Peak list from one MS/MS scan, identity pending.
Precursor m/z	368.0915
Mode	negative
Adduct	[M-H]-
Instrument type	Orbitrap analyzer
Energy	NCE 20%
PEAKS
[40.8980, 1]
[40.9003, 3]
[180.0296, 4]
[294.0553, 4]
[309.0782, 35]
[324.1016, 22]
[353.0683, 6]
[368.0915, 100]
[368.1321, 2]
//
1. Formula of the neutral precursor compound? C15H19N3O6S
2. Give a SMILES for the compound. COc1cc(C(=O)O)cc(NS(=O)(=O)c2cnn(C(C)C)c2)c1OC
